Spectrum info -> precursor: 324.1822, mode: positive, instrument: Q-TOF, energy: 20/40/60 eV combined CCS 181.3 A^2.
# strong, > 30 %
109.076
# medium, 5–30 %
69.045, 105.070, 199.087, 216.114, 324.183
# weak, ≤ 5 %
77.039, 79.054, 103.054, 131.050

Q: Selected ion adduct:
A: [M+H]+
Q: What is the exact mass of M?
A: 323.1746
Q: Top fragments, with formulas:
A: 199.087 C12H11N2O+; 109.076 C6H9N2+; 105.070 C8H9+
Q: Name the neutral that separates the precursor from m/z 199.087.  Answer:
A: C6H11N3
Q: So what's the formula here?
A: C18H21N5O
Q: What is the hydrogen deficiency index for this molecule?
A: 11
Q: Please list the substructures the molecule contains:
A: amide; benzene ring; imidazole; pyrazole
Q: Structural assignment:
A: CC(C)(NC(=O)c1ccn(CCc2ccccc2)n1)c1ncc[nH]1
Q: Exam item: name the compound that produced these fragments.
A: N-[2-(1H-imidazol-2-yl)propan-2-yl]-1-(2-phenylethyl)-1H-pyrazole-3-carboxamide
